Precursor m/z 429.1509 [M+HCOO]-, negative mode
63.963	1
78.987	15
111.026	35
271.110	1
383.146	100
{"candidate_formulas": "C17H24N2O8 (-1.5 ppm), C18H25FN2O4S (+2.1 ppm), C21H24N2O3S (+5.0 ppm); 110 CHNOPSFCl formulas within 10 ppm", "formula": "C18H25FN2O4S", "fragments": "383.146 C18H24FN2O4S-; 111.026 C6H4FO-; 78.987 CH3O2S-", "groups": "sulfone, urea, benzene ring, piperidine, aryl fluoride", "smiles": "CS(=O)(=O)CC1(CNC(=O)N2CCC(Oc3ccc(F)cc3)CC2)CC1", "instrument": "Bruker timsTOF Pro 2", "collision_energy": "stepped 20/40/60 eV", "ccs": "205.4"}
